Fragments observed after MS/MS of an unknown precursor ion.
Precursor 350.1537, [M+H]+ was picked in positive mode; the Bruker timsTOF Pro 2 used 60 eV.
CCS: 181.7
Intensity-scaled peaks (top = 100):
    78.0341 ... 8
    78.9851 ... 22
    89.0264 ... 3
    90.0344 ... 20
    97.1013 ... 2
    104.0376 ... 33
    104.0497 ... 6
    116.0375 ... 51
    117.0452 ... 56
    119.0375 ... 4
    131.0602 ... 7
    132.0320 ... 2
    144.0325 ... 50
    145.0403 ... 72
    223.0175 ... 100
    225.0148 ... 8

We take [M+H]+, so the intact neutral weighs 350.1537 - 1.0073 = 349.1464 Da.
The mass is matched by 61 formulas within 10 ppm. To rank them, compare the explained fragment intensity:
C17H23N3O3S +1.2 ppm, 98%
C15H28NO4PS -3.6 ppm, 98%
C10H20FN9O2S +5.6 ppm, 98%
C15H17F2N7O +0.5 ppm, 93%
C17H21ClFN5 -1.5 ppm, 93%
Rather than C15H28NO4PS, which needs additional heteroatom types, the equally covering C17H23N3O3S is selected (+1.2 ppm, RDBE 8).
Working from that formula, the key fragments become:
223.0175 C9H7N2O3S+, loss of C8H17N
145.0403 C8H5N2O+, loss of C9H19NO2S
144.0325 C8H4N2O+, loss of C9H20NO2S
117.0452 C7H5N2+, loss of C10H19NO3S
116.0375 C7H4N2+, loss of C10H20NO3S
Matched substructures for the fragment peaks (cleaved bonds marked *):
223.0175 *C(=O)c1nc(S(C)(=O)=O)n2ccccc12
145.0403 *C(=O)c1nc(*)n2ccccc12
144.0325 *C(=O)c1nc(*)n2ccccc12
117.0452 *c1nc(*)n2ccccc12
Confirmed: CC1CCCCC1N(C)C(=O)c1nc(S(C)(=O)=O)n2ccccc12 (C17H23N3O3S).
